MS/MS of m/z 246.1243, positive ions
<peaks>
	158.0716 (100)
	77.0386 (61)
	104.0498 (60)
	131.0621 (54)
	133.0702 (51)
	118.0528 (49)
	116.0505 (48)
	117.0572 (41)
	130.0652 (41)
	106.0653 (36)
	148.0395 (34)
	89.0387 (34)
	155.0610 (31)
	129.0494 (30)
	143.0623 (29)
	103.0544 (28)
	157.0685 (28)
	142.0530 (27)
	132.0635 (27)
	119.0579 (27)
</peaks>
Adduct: [M+H]+
Neutral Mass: 245.1164
Formula: C13H15N3O2
Fragments: 158.0716 C9H8N3+, 155.0610 C10H7N2+, 89.0387 C7H5+, 77.0386 C6H5+
Name: 4-(1,3-dioxaindan-5-yl)-5-ethyl-2-methyl-2,3-dihydro-1H-pyrazol-3-imine
Smiles: CCc1[nH]n(C)c(=N)c1-c1ccc2c(c1)OCO2
Instrument: Bruker timsTOF Pro 2
Collision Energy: 60 eV
Ccs: 157.9
